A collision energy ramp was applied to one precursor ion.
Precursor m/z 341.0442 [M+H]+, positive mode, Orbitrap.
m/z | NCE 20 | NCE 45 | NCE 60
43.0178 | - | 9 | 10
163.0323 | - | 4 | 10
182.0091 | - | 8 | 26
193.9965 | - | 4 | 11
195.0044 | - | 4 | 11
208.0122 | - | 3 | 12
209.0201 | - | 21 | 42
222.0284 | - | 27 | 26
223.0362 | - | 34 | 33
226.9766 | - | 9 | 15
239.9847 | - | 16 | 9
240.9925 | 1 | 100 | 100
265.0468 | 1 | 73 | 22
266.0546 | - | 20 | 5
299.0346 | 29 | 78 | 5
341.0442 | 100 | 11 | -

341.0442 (C14H17N2O2S3+) rules the low-energy spectrum, and 240.9925 (C9H9N2S3+) rules the high-energy one.
Top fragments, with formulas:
299.0346 C12H15N2OS3+, 240.9925 C9H9N2S3+, 239.9847 C9H8N2S3+, 226.9766 C8H7N2S3+, 223.0362 C10H11N2S2+, 222.0284 C10H10N2S2+, 209.0201 C9H9N2S2+, 208.0122 C9H8N2S2+
State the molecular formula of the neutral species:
C14H16N2O2S3
Predicted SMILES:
CC(=O)CSc1nc(SCC(C)=O)c2c(C)c(C)sc2n1
